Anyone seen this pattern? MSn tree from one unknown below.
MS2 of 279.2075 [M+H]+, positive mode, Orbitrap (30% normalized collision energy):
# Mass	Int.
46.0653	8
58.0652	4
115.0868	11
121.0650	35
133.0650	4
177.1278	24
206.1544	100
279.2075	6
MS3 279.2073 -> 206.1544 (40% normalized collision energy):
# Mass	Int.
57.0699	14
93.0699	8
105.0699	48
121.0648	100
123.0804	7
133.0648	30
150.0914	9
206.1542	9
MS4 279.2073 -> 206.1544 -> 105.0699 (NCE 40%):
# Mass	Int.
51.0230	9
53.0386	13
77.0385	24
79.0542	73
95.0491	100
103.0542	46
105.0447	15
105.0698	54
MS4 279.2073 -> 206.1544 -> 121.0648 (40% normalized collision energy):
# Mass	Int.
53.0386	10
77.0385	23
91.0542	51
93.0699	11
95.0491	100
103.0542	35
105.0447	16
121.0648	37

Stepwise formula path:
C16H27N2O2+ -(C3H7NO)-> C13H20NO+ -(C5H11NO)-> C8H9+
C16H27N2O2+ -(C3H7NO)-> C13H20NO+ -(C5H11N)-> C8H9O+
What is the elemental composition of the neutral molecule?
C16H26N2O2
Annotation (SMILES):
C(CC)COc1cccc(CCNCC(=O)N(C)C)c1
Name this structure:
Evenamide
